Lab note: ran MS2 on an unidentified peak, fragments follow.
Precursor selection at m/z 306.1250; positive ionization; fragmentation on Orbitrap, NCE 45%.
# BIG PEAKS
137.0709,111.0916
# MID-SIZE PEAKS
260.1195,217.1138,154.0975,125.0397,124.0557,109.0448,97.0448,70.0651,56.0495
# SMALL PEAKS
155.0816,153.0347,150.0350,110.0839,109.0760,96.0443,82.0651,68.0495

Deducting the [M+H]+ adduct from the precursor gives 306.1250 - 1.0073 = 305.1177 Da.
Mass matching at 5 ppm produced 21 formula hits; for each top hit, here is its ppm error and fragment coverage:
C15H16FN3O3 +0.5 ppm, 100%
C12H17F2N3O4 -3.2 ppm, 93%
C9H17FN7O2P +3.9 ppm, 97%
Formula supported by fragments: C15H16FN3O3, +0.5 ppm, RDBE 9.
Consistent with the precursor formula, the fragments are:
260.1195 C14H15FN3O+, loss of formic acid (or H2O + CO) (CH2O2)
137.0709 C7H9N2O+, loss of C8H8FNO2
125.0397 C7H6FO+, loss of C8H11N3O2
111.0916 C6H11N2+, loss of C9H6FNO3
109.0448 C7H6F+, loss of C8H11N3O3; fluorobenzyl
Fragmentation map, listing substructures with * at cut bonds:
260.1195 *C(NC(=O)c1c(C)nn(C)c1C)c1ccccc1F
137.0709 *C(=O)c1c(C)nn(C)c1C
111.0916 *c1c(C)nn(C)c1C
109.0448 *C(*)c1ccccc1F
Best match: 2-(2-fluorophenyl)-2-[(1,3,5-trimethyl-1H-pyrazol-4-yl)formamido]acetic acid (C15H16FN3O3), SMILES Cc1nn(C)c(C)c1C(=O)NC(C(=O)O)c1ccccc1F
